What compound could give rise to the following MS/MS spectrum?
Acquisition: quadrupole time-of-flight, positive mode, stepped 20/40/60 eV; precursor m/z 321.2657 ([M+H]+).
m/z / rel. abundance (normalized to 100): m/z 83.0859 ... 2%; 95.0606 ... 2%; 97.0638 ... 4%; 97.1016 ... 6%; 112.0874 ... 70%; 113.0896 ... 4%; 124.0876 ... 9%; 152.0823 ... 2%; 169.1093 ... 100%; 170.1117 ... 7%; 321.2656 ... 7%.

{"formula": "C18H32N4O", "smiles": "c1(C)cc(NC(=O)CNC(C)(C)CC2CCCCCC2)n(C)n1"}
